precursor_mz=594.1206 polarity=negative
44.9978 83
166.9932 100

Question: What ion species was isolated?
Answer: [M+HCOO]-
Question: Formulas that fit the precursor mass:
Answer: C24H21F6NO7 (+0.3 ppm), C18H30F6NO5PS2 (+3.1 ppm), C20H29ClF4N3O4PS (-3.1 ppm), C14H23Cl2F6N9O3 (+3.4 ppm), C19H23Cl2F6N7O (-3.9 ppm); 302 CHNOPSFCl formulas within 5 ppm
Question: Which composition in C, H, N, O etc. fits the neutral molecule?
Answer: C24H21F6NO7
Question: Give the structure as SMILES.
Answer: c12cc(C(O)(c3ccc4c(c3)OCO4)C3CCN(C(=O)OC(C(F)(F)F)C(F)(F)F)CC3)ccc1OCO2
Question: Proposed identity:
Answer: KML-29
Question: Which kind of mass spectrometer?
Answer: Orbitrap ID-X
Question: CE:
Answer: NCE 20
